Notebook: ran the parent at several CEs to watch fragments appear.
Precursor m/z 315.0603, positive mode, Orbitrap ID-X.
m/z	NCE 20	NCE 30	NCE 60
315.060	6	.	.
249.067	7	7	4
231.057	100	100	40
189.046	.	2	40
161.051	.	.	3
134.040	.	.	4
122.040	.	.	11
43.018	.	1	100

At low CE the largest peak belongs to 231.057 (C12H8FN2O2+); by high CE, 43.018 (C2H3O+) is largest.
{"adduct": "[M+H]+", "fragments": "231.057 C12H8FN2O2+; 189.046 C10H6FN2O+; 43.018 C2H3O+", "formula": "C16H11FN2O2S", "smiles": "C(C)(=O)c1nn(-c2ccc(F)cc2)cc1C(=O)c1cccs1"}
